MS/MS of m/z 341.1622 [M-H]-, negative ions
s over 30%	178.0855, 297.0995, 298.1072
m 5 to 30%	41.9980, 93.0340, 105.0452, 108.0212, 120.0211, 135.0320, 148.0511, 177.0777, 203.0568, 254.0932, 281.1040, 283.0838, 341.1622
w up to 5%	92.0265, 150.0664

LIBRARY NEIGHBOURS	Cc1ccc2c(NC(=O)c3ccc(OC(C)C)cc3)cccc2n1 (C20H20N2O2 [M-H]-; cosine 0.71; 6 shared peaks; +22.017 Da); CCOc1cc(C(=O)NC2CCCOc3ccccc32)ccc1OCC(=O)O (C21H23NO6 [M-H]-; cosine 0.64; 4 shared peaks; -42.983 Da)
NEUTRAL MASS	342.1692
FORMULA	C18H22N4O3
FRAGMENTS	298.1072 C15H14N4O3-, 297.0995 C15H13N4O3-, 254.0932 C14H12N3O2-, 178.0855 C8H10N4O-, 177.0777 C8H9N4O-
SMILES	CC(C)Oc1ccc(C(=O)Nc2nn(C)c3c2C(C)CC(=O)N3)cc1
INSTRUMENT	Orbitrap ID-X
COLLISION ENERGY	NCE 45%
